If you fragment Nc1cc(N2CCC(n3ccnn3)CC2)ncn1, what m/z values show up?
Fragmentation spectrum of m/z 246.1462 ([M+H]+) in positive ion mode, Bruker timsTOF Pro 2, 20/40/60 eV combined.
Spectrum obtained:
95.0485 [34] <C4H5N3+>
109.0641 [10] <C5H7N3+>
119.0484 [5] <C6H5N3+>
122.0718 [5] <C6H8N3+>
123.0672 [70] <C5H7N4+>
135.0672 [14] <C6H7N4+>
136.0755 [22] <C6H8N4+>
149.0827 [16] <C7H9N4+>
163.0985 [6] <C8H11N4+>
177.1140 [100] <C9H13N4+>
246.1466 [28] <C11H16N7+>
